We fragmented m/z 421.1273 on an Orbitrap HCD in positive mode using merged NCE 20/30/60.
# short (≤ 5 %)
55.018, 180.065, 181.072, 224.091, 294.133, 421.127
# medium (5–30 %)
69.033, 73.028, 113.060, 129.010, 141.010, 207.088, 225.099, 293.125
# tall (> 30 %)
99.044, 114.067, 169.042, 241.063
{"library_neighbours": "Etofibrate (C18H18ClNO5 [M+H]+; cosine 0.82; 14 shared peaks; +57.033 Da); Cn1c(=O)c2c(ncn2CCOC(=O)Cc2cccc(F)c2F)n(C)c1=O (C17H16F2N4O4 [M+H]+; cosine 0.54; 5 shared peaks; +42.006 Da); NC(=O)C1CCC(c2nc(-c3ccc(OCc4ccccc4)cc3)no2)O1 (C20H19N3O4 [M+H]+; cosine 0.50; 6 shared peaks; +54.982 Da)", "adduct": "[M+H]+", "candidate_formulas": "C19H21ClN4O5 (-0.1 ppm), C19H20F4O6 (+1.0 ppm), C16H30ClFO5S2 (-1.7 ppm), C22H20ClF3N2O (-3.8 ppm); 117 CHNOPSFCl formulas within 5 ppm", "formula": "C19H21ClN4O5", "precursor_ion": "C19H22ClN4O5+", "fragments": "241.063 C12H14ClO3+; 207.088 C9H11N4O2+; 169.042 C9H10ClO+; 114.067 C6H10O2+; 99.044 C5H7O2+", "rdbe": "11", "groups": "ester; benzene ring; imidazole; pyrimidine; aryl chloride", "smiles": "Cn1c(=O)c2c(ncn2CCOC(=O)C(C)(C)Oc2ccc(Cl)cc2)n(C)c1=O", "name": "Etofylline clofibrate"}
